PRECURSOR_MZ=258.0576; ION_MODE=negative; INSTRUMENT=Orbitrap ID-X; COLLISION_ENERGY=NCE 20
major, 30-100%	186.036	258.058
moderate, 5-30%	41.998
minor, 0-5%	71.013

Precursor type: [M-H]-
So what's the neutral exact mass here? 259.0656
Formulas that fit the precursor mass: C11H11F2NO4 (-2.8 ppm), C10H9N7S (+3.3 ppm), C9H14ClN5S (-3.7 ppm), C6H14FN3O5S (+4.1 ppm); 16 CHNOPSFCl formulas within 5 ppm
What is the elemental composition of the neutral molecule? C11H11F2NO4
For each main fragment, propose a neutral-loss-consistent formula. 71.013 C3H3O2-; 41.998 CNO-
Write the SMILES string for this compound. O=C(O)CCNC(=O)c1cccc(OC(F)F)c1
